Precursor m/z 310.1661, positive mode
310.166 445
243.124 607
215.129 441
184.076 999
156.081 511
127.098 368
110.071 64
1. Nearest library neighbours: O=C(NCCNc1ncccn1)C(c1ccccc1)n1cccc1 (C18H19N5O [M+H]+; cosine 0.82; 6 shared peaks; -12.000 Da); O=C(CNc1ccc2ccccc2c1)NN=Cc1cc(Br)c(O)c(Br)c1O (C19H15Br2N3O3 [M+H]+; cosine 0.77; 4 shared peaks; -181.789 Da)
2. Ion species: [M+H]+
3. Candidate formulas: C17H19N5O (-0.4 ppm), C17H27NS2 (+1.1 ppm), C9H23N7O3S (+1.7 ppm), C12H19F4N5 (+3.8 ppm), C14H25F2NO2S (+4.6 ppm); 11 CHNOPSFCl formulas within 5 ppm
4. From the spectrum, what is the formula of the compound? C17H19N5O
5. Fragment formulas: 243.124 C13H15N4O+; 215.129 C12H15N4+; 184.076 C12H10NO+; 156.081 C11H10N+; 127.098 C5H11N4+; 110.071 C5H8N3+
6. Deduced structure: Cn1cnc(CCNC(=O)C(c2ccccc2)n2cccc2)n1
7. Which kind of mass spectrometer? Orbitrap ID-X
8. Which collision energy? NCE 20
